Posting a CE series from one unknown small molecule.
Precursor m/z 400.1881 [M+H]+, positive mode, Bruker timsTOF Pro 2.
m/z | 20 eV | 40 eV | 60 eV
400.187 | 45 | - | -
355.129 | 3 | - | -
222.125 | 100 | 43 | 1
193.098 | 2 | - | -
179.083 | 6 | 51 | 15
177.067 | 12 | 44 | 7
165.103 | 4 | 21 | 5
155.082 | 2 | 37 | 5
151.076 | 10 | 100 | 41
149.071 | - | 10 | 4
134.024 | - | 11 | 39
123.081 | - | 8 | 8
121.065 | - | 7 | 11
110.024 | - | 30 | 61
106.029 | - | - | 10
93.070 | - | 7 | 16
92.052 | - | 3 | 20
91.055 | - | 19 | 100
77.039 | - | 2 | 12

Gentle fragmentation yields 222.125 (C11H16N3O2+) as the main ion, while stronger fragmentation makes 91.055 (C7H7+) the main ion.
Fragments	222.125 C11H16N3O2+, 179.083 C9H11N2O2+, 177.067 C9H9N2O2+, 165.103 C9H13N2O+, 155.082 C7H11N2O2+, 151.076 C9H11O2+, 149.071 C8H9N2O+, 134.024 C7H4NO2+
Formula	C21H25N3O5
Smiles	COc1cccc(OC)c1CC(=O)N1CC2CC1C2c1ocnc1C(=O)N(C)C
